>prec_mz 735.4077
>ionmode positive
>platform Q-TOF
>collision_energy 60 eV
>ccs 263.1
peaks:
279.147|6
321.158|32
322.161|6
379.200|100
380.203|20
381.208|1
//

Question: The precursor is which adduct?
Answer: [2M+Na]+
Question: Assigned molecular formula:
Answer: C21H28N2O3
Question: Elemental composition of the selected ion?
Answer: C42H56N4NaO6+
Question: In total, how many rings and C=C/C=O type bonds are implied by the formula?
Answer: 9
Question: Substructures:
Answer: amide; alcohol; benzene ring; pyrrolidine
Question: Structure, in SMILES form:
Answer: CC(C)c1oc(C2CCCN2C(=O)CC(C)(C)O)nc1-c1ccccc1
